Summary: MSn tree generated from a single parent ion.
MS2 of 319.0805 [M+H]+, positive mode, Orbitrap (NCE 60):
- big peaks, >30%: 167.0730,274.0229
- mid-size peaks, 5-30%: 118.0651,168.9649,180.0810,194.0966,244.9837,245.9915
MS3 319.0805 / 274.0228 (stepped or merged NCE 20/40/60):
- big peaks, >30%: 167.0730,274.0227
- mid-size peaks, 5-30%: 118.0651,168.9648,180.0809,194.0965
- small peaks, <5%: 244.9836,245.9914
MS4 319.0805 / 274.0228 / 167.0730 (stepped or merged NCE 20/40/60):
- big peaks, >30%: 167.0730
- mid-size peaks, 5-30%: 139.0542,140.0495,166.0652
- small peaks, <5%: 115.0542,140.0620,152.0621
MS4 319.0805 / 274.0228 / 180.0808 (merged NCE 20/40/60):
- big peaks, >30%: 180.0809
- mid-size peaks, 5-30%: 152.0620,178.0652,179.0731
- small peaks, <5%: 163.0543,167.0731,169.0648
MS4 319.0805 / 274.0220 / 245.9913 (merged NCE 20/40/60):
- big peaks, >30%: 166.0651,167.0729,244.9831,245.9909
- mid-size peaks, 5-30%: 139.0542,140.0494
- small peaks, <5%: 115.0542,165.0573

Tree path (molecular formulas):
C16H20BrN2+, minus C2H7N gives C14H13BrN+, minus C2H4Br gives C12H9N+
C16H20BrN2+, minus C2H7N gives C14H13BrN+, minus CH3Br gives C13H10N+
C16H20BrN2+, minus C2H7N gives C14H13BrN+, minus C2H4 gives C12H9BrN+
Question: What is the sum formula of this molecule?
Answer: C16H19BrN2
Question: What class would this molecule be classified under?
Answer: Pyridines and derivatives / Pheniramines
Question: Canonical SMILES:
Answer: C(CCN(C)C)(c1ccc(Br)cc1)c1ccccn1
Question: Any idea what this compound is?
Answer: Brompheniramine
